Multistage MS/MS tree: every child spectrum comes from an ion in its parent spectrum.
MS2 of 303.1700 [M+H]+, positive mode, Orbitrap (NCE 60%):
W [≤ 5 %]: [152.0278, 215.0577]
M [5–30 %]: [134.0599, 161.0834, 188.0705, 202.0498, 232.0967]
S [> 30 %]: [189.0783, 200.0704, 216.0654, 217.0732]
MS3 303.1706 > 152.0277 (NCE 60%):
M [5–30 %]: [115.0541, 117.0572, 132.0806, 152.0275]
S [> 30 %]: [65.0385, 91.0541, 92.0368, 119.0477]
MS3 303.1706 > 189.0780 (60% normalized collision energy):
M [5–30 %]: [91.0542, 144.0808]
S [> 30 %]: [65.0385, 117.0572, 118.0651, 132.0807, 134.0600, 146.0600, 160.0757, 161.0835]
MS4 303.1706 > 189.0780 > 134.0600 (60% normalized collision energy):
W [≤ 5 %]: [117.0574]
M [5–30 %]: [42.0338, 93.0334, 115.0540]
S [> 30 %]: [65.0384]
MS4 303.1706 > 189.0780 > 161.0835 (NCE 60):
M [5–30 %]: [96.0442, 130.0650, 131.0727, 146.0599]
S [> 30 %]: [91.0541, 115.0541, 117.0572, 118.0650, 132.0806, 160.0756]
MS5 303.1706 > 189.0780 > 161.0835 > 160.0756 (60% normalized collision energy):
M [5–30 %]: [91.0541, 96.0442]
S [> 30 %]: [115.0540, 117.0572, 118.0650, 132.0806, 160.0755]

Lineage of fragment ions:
C17H23N2O3+ -(C6H12NO)-> C11H11NO2+ -(CO)-> C10H11NO+ -(H)-> C10H10NO+
Question: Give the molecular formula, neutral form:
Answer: C17H22N2O3
Question: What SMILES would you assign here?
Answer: COc1ccc(OC)c2c(=O)c(CN3CCCC3)c(C)[nH]c12
